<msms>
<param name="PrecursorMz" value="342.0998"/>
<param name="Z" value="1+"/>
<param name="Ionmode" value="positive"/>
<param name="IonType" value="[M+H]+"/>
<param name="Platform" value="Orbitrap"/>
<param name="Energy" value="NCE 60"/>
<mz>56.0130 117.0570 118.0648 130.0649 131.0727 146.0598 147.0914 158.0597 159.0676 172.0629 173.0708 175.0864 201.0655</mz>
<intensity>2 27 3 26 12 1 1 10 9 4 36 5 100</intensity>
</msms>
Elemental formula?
C18H16ClN3O2
Output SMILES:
O=C(NCc1ccc(Cl)cc1)NCc1ccc(-c2ccoc2)nc1
